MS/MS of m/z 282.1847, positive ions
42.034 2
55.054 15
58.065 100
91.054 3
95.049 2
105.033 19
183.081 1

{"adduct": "[M+H]+", "candidate_formulas": "C11H27N3O3S (+0.4 ppm), C9H21F2N7O (-0.5 ppm), C19H23NO (-1.9 ppm), C14H23F4N (+2.7 ppm), C11H25ClFN5 (-2.9 ppm); 6 CHNOPSFCl formulas within 5 ppm", "formula": "C19H23NO", "fragments": "105.033 C7H5O+; 91.054 C7H7+; 58.065 C3H8N+; 55.054 C4H7+", "groups": "tertiary amine, benzene ring", "smiles": "CN(C)CC1CCOC1(c1ccccc1)c1ccccc1", "name": "Blarcamesine", "instrument": "Orbitrap ID-X", "collision_energy": "60% (normalized)"}
